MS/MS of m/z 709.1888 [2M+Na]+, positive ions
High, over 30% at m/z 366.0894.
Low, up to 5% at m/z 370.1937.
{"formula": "C15H11F2N7O", "instrument": "Bruker timsTOF Pro 2", "collision_energy": "20 eV", "ccs": "256.5"}
